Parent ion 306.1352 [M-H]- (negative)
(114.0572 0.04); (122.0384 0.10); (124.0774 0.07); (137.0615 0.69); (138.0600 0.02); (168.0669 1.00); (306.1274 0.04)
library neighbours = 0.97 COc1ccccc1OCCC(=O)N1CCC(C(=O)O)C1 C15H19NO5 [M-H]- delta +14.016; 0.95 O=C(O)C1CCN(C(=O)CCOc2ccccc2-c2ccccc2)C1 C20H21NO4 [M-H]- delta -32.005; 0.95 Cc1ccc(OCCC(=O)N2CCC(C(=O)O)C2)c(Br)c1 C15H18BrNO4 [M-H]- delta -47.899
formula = C16H21NO5
groups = carboxylic acid; amide; methoxy; benzene ring; pyrrolidine
smiles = COc1cc(C)ccc1OCCC(=O)N1CCC(C(=O)O)C1
instrument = Bruker timsTOF Pro 2
collision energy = 20 eV
ccs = 184.8
